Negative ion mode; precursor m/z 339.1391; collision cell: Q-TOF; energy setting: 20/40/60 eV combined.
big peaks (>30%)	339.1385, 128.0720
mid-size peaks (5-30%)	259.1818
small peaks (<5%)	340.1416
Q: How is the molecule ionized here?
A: [M-H]-
Q: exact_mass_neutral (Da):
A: 340.1457
Q: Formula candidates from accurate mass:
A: C16H21F5O2 (+0.6 ppm), C16H24N2O4S (+2.1 ppm), C15H29ClO4S (-3.3 ppm); 60 CHNOPSFCl formulas within 10 ppm
Q: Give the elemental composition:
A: C16H24N2O4S
Q: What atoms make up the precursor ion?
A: C16H23N2O4S-
Q: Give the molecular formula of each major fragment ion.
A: 128.0720 C6H10NO2-
Q: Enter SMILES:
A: Cc1cccc(C(C)(C)NS(=O)(=O)N2CCC(C(=O)O)CC2)c1
